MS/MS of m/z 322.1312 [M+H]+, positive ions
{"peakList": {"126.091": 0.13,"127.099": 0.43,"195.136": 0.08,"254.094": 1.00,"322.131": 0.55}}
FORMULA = C16H20ClN3O2
FRAGMENTS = 254.094 C13H17ClNO2+, 195.136 C10H17N3O+, 127.099 C7H13NO+, 126.091 C7H12NO+
SMILES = Clc1ccc(OC(C)(C)C(=O)NCCCn2ccnc2)cc1
INSTRUMENT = Orbitrap ID-X
COLLISION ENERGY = NCE 20%
